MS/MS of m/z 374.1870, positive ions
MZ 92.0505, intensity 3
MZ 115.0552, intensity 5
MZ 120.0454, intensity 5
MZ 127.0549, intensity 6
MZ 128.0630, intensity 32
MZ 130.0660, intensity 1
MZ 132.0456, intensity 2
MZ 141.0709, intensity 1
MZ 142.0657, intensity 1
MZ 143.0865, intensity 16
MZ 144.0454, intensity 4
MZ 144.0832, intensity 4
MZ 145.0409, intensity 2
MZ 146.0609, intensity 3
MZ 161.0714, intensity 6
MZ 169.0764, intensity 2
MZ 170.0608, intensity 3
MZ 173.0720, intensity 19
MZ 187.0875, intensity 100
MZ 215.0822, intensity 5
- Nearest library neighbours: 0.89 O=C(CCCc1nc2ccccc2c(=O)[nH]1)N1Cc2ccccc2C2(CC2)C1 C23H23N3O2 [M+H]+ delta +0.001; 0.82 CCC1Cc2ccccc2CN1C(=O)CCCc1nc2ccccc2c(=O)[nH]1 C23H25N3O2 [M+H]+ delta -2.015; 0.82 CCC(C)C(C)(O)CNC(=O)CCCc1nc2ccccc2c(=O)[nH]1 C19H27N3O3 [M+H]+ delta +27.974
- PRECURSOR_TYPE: [M+H]+
- Top-ranked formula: C23H23N3O2
- Can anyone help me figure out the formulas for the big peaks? 187.0875 C11H11N2O+; 173.0720 C10H9N2O+; 143.0865 C11H11+; 128.0630 C10H8+; 127.0549 C10H7+
- Which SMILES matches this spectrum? O=C(CCCc1nc2ccccc2c(=O)[nH]1)N1CC2CCC1c1ccccc12
- Which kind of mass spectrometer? Bruker timsTOF Pro 2
- Collision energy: 60 eV
- Collision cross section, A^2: 195.5
